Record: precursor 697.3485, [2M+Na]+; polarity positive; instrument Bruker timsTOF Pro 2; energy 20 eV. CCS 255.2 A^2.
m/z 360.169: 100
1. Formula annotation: C20H23N3O2
2. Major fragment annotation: 360.169 C20H23N3NaO2+
